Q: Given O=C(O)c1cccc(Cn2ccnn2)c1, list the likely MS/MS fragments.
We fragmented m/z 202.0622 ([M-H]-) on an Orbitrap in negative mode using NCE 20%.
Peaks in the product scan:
202.0612 32 C10H8N3O2-
158.0715 60 C9H8N3-
130.0656 35
68.0249 100 C2H2N3-
